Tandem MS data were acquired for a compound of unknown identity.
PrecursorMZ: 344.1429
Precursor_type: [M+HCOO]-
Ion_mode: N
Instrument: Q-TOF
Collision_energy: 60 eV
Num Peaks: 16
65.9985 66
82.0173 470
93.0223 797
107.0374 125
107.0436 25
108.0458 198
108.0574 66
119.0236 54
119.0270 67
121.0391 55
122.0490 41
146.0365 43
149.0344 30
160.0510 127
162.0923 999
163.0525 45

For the [M+HCOO]- case the neutral comes to 344.1429 - 44.9982 = 299.1447 Da.
Candidate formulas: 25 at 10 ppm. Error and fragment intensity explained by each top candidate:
C14H19F2N3O2 +0.5 ppm, 100%
C9H17N9O3 -2.5 ppm, 100%
C20H17N3 +8.2 ppm, 99%
C10H15F2N9 +9.5 ppm, 100%
Coverage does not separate C14H19F2N3O2 from C9H17N9O3; the formula is C14H19F2N3O2 (+0.5 ppm, RDBE 6).
Annotated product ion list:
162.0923 C10H12NO-, loss of C5H8F2N2O3
160.0510 C8H6N3O-, loss of C7H14F2O3
108.0458 C6H6NO-, loss of C9H14F2N2O3
93.0223 C5H3NO-, loss of C10H17F2N2O3
82.0173 C3H2N2O-, loss of C12H18F2NO3
The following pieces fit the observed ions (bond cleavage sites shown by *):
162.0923 *c1ccnc(OC2CCCC2)c1
160.0510 *CNC(=O)NCc1ccnc(*)c1
108.0458 *Cc1ccnc(O*)c1
93.0223 *Oc1cc(*)ccn1
The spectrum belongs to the C14H19F2N3O2 compound O=C(NCc1ccnc(OC2CCCC2)c1)NCC(F)F.
